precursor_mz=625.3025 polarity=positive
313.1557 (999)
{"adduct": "[2M+H]+", "neutral_mass": "312.1474", "formula": "C18H20N2O3", "instrument": "Bruker timsTOF Pro 2", "collision_energy": "40 eV", "ccs": "257.4"}
